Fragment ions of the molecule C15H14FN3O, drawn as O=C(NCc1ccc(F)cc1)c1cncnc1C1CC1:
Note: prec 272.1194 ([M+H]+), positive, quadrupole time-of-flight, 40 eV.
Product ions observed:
83.029 | 0.08; 92.050 | 0.06; 94.066 | 0.04; 109.045 | 1.00 <C7H6F+>; 119.061 | 0.08 <C7H7N2+>; 121.076 | 0.03 <C7H9N2+>; 122.060 | 0.02; 131.060 | 0.03 <C8H7N2+>; 147.056 | 0.05 <C8H7N2O+>; 148.051 | 0.24 <C7H6N3O+>; 149.071 | 0.04 <C8H9N2O+>; 162.067 | 0.07 <C8H8N3O+>
